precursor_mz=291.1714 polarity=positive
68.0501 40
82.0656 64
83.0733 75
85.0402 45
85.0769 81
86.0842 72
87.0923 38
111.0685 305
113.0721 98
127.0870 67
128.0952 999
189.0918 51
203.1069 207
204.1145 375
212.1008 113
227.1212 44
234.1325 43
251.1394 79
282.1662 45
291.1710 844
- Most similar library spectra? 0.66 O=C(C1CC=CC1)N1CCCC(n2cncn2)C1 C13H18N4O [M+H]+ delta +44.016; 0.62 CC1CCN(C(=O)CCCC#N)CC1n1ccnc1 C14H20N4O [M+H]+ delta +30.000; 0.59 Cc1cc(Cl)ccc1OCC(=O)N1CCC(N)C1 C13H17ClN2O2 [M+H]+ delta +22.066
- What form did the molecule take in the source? [M+H]+
- Formulas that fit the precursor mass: C13H23FN2O4 (-0.2 ppm), C16H22N2O3 (+3.7 ppm), C11H22F4N2O2 (+8.2 ppm); 16 CHNOPSFCl formulas within 10 ppm
- Neutral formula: C16H22N2O3
- Which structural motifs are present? amide; methoxy; primary amine; benzene ring; pyrrolidine
- Name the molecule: 1-[(3R)-3-aminopyrrolidin-1-yl]-2-[2-methoxy-4-(prop-1-en-1-yl)phenoxy]ethan-1-one
- In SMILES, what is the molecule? CC=Cc1ccc(OCC(=O)N2CCC(N)C2)c(OC)c1
- Which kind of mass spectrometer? Bruker timsTOF Pro 2
- CE: 20 eV
- Collision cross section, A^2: 151.1
